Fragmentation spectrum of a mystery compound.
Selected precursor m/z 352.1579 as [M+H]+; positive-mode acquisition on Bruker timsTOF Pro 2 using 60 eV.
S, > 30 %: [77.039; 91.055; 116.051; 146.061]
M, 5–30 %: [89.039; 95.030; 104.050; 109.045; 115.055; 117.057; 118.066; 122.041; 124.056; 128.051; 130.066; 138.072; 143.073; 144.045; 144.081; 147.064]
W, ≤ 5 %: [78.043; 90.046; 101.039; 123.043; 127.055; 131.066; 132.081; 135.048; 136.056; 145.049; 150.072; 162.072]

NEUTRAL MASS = 351.1495
DIAGNOSTIC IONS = 109.045 = fluorobenzyl
FORMULA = C19H18FN5O
SMILES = O=C(c1cn(-c2ccccc2)nn1)N1CCN(c2ccccc2F)CC1
